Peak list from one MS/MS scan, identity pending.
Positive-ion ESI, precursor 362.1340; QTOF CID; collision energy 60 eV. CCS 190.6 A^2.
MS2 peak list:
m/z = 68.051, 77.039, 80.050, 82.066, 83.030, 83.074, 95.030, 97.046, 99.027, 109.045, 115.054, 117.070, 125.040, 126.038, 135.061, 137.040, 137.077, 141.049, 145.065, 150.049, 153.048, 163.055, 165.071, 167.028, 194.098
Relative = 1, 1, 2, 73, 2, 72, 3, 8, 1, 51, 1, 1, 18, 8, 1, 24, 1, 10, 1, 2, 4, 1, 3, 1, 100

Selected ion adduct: [M+H]+. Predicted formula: C18H20FN3O2S. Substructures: amide, tertiary amine, benzene ring, pyrrolidine, thiazole, aryl fluoride. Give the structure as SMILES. O(c1cccc(F)c1)C1CCN(CC(=O)Nc2nc3c(s2)CCC3)C1.
